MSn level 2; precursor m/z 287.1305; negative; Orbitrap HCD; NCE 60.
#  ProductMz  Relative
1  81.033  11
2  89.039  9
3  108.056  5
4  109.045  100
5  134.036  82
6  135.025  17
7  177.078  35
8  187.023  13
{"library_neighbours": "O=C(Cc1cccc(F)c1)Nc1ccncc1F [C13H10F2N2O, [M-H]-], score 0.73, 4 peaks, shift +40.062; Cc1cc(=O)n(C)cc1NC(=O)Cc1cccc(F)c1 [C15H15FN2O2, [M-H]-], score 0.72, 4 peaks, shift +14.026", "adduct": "[M-H]-", "candidate_formulas": "C7H21FN6O3S (-0.7 ppm), C18H16N4 (+1.0 ppm), C10H17F5N4 (+1.5 ppm), C14H21FO5 (+1.6 ppm), C15H17FN4O (-3.0 ppm); 12 CHNOPSFCl formulas within 5 ppm", "formula": "C15H17FN4O", "smiles": "O=C(Cc1cccc(F)c1)Nc1cn[nH]c1C1CCNC1"}
